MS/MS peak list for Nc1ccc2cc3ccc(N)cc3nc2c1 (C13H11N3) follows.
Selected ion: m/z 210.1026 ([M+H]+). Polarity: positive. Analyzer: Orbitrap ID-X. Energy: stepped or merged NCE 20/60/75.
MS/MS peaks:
166.0650 / 15
167.0728 / 7
182.0837 / 12
183.0916 / 7
192.0680 / 15 <C13H8N2+>
193.0758 / 16 <C13H9N2+>
209.0946 / 9 <C13H11N3+>
210.1025 / 100 <C13H12N3+>
